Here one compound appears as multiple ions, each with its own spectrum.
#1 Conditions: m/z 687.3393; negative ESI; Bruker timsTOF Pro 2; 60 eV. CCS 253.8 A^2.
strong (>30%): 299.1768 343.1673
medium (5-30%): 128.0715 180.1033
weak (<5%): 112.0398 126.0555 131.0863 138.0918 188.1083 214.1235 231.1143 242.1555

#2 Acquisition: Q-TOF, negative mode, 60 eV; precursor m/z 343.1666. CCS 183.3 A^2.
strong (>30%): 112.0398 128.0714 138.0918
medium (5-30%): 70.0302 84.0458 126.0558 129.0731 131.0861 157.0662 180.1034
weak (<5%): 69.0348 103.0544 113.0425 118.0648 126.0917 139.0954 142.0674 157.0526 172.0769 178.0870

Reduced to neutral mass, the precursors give 344.1733 from 687.3393 as [2M-H]-; 344.1739 from 343.1666 as [M-H]-.
Formula: C19H24N2O4
Fragments: from the [2M-H]- precursor, 343.1673 C19H23N2O4-; 299.1768 C18H23N2O2-; 188.1083 C12H14NO-; 180.1033 C10H14NO2-; 128.0715 C6H10NO2-
Smiles: CN1C(=O)CCC(C(=O)N2CCCC(C(=O)O)C2)C1c1ccccc1
